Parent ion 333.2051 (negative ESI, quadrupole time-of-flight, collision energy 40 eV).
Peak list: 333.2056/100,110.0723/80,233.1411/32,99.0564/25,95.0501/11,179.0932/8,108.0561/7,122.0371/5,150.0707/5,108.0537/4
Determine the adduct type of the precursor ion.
[M-H]-
Candidate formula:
C16H26N6O2
Best-matching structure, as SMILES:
Cc1cc(NC(=O)CN2CCC(N3CCN(C)C3=O)CC2)n(C)n1
Proposed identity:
N-(1,3-dimethyl-1H-pyrazol-5-yl)-2-[4-(3-methyl-2-oxoimidazolidin-1-yl)piperidin-1-yl]acetamide
